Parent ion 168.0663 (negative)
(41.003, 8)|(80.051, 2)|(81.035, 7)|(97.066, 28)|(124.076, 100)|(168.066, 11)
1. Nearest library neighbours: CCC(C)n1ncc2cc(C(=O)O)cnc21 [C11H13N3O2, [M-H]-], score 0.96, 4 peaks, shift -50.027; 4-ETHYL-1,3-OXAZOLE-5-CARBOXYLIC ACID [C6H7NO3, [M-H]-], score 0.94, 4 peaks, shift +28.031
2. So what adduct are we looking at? [M-H]-
3. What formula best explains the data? C8H11NO3
4. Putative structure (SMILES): CC(C)(C)c1ocnc1C(=O)O
5. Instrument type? Orbitrap ID-X
6. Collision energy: NCE 15/20/60 merged
